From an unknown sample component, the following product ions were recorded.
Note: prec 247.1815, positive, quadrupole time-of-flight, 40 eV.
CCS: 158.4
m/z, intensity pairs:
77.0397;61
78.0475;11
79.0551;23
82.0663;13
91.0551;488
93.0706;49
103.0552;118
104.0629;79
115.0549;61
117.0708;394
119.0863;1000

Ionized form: [M+H]+
Precursor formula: C15H23N2O+
Assign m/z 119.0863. C9H11+
So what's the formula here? C15H22N2O
Propose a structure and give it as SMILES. CCc1ccccc1CN1CC(C)C(C(N)=O)C1
